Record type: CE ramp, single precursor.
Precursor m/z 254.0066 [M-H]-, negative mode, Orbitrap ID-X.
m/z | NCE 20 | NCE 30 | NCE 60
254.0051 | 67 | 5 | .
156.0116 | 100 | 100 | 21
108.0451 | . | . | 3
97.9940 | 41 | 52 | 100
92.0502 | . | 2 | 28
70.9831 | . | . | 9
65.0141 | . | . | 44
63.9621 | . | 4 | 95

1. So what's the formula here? C9H9N3O2S2
2. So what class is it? Benzenoids > Benzene and substituted derivatives > Benzenesulfonamides
3. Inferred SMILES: c1cnc(NS(=O)(=O)c2ccc(N)cc2)s1
4. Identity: sulfathiazole
